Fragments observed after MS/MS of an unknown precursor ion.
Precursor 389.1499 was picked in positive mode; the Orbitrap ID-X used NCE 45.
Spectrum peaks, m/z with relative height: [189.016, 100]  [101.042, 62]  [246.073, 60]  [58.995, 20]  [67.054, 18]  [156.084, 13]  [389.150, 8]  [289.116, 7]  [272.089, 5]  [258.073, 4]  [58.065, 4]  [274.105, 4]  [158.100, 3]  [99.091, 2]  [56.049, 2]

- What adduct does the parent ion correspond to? [M+H]+
- Elemental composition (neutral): C18H23F3N2O2S
- Contained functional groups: amide, tertiary amine, thioether, benzene ring, trifluoromethyl
- Proposed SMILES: O=C(c1ccc(OC(F)(F)F)cc1)N1CCCN(C2CCSCC2)CC1
